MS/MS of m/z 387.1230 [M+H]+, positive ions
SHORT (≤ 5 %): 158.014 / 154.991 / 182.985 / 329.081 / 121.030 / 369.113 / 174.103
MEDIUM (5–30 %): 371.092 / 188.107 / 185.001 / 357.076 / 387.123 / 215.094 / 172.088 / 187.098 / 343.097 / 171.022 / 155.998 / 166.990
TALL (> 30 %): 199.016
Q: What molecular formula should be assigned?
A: C19H19ClN4O3
Q: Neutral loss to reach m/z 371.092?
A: CH4
Q: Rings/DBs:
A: 12
Q: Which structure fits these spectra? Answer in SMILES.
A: COc1cc(C(=O)Nc2cc(-c3n[nH]c(C)n3)ccc2C)cc(Cl)c1OC
Q: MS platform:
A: Bruker timsTOF Pro 2
Q: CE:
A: 40 eV
Q: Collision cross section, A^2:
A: 202.3
